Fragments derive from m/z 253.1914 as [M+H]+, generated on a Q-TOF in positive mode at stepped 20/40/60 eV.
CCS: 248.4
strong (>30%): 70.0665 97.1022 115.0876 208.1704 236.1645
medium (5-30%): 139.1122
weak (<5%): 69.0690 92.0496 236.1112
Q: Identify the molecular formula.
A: C14H24N2O2
Q: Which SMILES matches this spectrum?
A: CC1(CC(=O)N2CCCC2C(N)=O)CCCCC1
